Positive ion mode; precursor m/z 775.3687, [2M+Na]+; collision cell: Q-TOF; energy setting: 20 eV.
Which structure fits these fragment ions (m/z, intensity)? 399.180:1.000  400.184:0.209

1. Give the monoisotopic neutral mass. 376.1899
2. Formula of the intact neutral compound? C22H24N4O2
3. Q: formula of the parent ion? C44H48N8NaO4+
